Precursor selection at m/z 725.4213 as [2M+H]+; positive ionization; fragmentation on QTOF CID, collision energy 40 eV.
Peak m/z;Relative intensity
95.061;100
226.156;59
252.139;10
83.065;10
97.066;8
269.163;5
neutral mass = 362.2066
formula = C17H26N6O3
fragments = 226.156 C11H20N3O2+; 97.066 C6H9O+; 95.061 C5H7N2+
smiles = Cc1n[nH]cc1CNC(=O)NC(c1nc(C(C)C)no1)C1CCOCC1
